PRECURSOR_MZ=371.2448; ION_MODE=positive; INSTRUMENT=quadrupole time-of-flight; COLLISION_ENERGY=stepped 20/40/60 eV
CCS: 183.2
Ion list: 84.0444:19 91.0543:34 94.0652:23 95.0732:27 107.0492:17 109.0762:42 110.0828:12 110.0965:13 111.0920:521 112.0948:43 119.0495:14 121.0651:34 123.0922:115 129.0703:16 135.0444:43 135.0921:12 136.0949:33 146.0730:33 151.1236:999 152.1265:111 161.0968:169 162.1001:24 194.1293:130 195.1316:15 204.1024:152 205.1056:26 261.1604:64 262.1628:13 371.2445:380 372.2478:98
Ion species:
[M+H]+
Identify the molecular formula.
C21H30N4O2
Structure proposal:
CCC(NC(=O)N1CCC(c2ccc(OC)cc2)C1)c1c(C)nn(C)c1C
Compound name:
3-(4-methoxyphenyl)-N-[1-(1,3,5-trimethyl-1H-pyrazol-4-yl)propyl]pyrrolidine-1-carboxamide
